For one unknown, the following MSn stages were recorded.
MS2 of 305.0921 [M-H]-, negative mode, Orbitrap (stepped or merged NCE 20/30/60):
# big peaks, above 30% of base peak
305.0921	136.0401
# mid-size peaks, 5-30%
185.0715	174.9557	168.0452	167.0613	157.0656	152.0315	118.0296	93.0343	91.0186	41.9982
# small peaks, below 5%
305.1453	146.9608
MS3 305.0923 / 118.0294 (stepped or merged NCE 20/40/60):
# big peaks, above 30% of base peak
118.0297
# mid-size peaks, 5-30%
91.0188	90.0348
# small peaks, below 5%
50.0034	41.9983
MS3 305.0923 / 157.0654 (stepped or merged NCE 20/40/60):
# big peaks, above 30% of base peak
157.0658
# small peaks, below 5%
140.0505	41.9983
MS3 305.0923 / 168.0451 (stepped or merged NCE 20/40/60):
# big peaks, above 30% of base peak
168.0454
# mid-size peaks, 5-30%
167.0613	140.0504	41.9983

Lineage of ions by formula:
C18H13N2O3-, minus C11H9NO2 gives C7H4NO-
C18H13N2O3-, minus C7H7NO2 gives C11H6NO-
Question: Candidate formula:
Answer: C18H14N2O3
Question: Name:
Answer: HNASH
Question: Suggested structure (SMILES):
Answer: O=C(NN=Cc1c(O)ccc2ccccc12)c1ccccc1O
